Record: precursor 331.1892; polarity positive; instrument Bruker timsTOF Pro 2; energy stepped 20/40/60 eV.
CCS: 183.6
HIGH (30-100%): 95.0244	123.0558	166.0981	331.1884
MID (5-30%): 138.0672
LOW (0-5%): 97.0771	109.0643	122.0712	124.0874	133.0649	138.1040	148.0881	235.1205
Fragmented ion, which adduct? [M+H]+
State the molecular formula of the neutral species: C16H22N6O2
Groups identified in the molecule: amide; aniline nitrogen; morpholine; pyrazole; pyrimidine
Candidate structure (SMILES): CCn1cc(C(=O)N2CCOC(c3ccnc(N(C)C)n3)C2)cn1
Identify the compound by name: 4-[4-(1-ethyl-1H-pyrazole-4-carbonyl)morpholin-2-yl]-N,N-dimethylpyrimidin-2-amine
